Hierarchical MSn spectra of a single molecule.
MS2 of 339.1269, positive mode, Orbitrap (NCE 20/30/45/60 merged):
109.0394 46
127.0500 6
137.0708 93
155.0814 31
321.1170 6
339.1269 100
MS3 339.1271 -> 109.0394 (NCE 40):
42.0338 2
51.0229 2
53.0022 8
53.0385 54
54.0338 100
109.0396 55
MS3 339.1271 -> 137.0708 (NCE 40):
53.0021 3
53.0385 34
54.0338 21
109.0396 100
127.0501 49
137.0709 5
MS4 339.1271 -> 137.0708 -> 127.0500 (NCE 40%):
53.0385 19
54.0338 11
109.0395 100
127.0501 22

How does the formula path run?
C18H19N4OS+ -(C13H14N2S)-> C5H5N2O+
C18H19N4OS+ -(C11H10N2S)-> C7H9N2O+
1. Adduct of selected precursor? [M+H]+
2. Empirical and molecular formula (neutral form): C18H18N4OS
3. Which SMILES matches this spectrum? CCn1nc(C(=O)Nc2nc3c(s2)CCc2ccccc2-3)cc1C
